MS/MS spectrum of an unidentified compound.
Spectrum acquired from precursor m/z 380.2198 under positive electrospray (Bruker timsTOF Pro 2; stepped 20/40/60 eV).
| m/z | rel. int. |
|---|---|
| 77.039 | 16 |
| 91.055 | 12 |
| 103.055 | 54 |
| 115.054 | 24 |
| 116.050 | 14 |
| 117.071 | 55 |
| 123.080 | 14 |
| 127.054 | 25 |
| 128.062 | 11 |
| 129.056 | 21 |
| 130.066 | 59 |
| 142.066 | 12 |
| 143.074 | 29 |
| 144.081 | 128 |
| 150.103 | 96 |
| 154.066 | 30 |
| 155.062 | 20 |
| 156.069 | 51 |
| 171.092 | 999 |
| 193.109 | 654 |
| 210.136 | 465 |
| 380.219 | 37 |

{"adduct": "[M+H]+", "neutral_mass": "379.2121", "precursor_ion": "C20H26N7O+", "fragments": "210.136 C9H16N5O+, 193.109 C9H13N4O+, 171.092 C11H11N2+", "formula": "C20H25N7O", "rdbe": "12", "groups": "urea; benzene ring; piperidine; pyrazole", "smiles": "CC(NC(=O)N1CCC(c2nncn2C)CC1)c1ccc(-n2cccn2)cc1"}
